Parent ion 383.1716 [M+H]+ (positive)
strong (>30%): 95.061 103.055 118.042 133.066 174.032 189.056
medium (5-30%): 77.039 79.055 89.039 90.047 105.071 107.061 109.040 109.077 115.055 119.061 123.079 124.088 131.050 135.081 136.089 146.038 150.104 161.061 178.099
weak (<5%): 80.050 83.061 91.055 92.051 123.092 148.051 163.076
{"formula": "C20H22N4O4", "fragments": "189.056 C11H9O3+, 133.066 C9H9O+, 118.042 C6H4N3+, 103.055 C8H7+, 95.061 C5H7N2+", "name": "7-methoxy-3-methyl-N-[(3S)-2-(1-methyl-1H-pyrazol-4-yl)-6-oxopiperidin-3-yl]-1-benzofuran-2-carboxamide", "smiles": "COc1cccc2c(C)c(C(=O)NC3CCC(=O)NC3c3cnn(C)c3)oc12", "instrument": "Bruker timsTOF Pro 2", "collision_energy": "60 eV", "ccs": "197.1"}
